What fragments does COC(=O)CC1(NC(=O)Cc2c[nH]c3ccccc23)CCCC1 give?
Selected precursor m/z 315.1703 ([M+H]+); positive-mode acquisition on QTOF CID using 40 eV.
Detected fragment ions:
81.071; 7 <C6H9+>
84.081; 3 <C5H10N+>
109.066; 9 <C7H9O+>
130.066; 100 <C9H8N+>
141.092; 3 <C8H13O2+>
158.061; 5 <C10H8NO+>
